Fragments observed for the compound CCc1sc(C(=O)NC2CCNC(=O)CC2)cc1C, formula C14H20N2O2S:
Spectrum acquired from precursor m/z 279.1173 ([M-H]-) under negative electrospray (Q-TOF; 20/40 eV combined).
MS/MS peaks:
79.054 ... 4 <C6H7->
108.046 ... 40 <C6H6NO->
110.017 ... 6
125.042 ... 25 <C7H9S->
153.067 ... 100 <C7H9N2O2->
Collision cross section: 173.8
